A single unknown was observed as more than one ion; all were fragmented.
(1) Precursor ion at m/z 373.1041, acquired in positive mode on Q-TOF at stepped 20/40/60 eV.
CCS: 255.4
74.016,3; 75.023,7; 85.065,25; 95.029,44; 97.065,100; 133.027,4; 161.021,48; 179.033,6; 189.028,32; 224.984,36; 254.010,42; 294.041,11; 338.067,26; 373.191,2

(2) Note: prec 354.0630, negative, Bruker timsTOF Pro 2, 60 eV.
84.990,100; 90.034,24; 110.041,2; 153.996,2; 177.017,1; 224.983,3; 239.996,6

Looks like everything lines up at 355.0703 from 373.1041 as [M+NH4]+; 355.0703 from 354.0630 as [M-H]- neutral.
1. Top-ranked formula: C13H16F3NO5S
2. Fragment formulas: from the [M+NH4]+ precursor, 338.067 C13H15F3NO4S+, 254.010 C8H7F3NO3S+, 224.984 C7H4F3O3S+, 161.021 C7H4F3O+, 97.065 C6H9O+
3. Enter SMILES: O(c1cccc(S(=O)(=O)NCC2(O)CCOC2C)c1)C(F)(F)F
